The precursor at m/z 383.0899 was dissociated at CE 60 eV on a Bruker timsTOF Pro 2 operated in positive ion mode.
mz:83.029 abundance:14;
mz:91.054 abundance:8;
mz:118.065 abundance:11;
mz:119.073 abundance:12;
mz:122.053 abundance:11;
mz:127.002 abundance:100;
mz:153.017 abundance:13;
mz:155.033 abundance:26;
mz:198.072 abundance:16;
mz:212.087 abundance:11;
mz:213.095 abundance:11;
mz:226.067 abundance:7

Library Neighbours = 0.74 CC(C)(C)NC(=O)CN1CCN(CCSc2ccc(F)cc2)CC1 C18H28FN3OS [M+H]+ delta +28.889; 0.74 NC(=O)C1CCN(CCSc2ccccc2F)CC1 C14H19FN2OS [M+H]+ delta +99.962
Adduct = [M+H]+
Neutral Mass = 382.0821
Formula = C17H19FN2O3S2
Precursor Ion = C17H20FN2O3S2+
Fragments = 155.033 C8H8FS+, 153.017 C8H6FS+, 127.002 C6H4FS+
Groups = amide; sulfonamide; thioether; benzene ring; aryl fluoride
Name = N-[3-(dimethylsulfamoyl)phenyl]-2-[(2-fluorophenyl)sulfanyl]propanamide
Smiles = CC(Sc1ccccc1F)C(=O)Nc1cccc(S(=O)(=O)N(C)C)c1
